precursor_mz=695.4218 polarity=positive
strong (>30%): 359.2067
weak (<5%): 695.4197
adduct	[2M+Na]+
neutral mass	336.2161
formula	C17H28N4O3
instrument	Bruker timsTOF Pro 2
collision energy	20 eV
ccs	260.1
